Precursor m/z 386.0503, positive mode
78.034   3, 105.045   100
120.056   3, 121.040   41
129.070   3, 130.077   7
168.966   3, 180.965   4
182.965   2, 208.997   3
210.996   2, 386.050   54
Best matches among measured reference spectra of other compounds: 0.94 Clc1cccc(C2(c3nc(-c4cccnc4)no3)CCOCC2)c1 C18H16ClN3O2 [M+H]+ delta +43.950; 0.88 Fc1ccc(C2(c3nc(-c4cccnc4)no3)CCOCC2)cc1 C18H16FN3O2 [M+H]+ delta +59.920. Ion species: [M+H]+. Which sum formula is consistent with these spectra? C18H16BrN3O2. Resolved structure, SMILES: Brc1ccc(C2(c3nc(-c4cccnc4)no3)CCOCC2)cc1. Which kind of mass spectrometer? Bruker timsTOF Pro 2. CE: 40 eV. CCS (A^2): 193.5.
